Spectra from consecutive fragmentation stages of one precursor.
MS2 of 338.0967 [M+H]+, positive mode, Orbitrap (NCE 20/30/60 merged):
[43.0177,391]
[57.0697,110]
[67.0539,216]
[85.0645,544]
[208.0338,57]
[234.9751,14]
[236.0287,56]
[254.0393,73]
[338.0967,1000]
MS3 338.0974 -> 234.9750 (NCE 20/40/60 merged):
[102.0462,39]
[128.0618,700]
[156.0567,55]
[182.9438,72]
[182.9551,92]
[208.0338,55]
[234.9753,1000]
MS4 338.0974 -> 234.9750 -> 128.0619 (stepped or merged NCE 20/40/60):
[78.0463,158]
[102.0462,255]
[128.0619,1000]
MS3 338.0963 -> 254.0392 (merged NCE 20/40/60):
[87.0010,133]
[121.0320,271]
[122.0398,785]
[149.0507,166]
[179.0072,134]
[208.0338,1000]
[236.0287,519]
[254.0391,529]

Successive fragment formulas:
C15H17FN3O3S+ -(C5H8O)-> C10H9FN3O2S+
Based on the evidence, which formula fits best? C15H16FN3O3S. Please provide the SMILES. O=C(O)CSc1nnc(-c2ccc(F)cc2)n1CC1CCCO1.
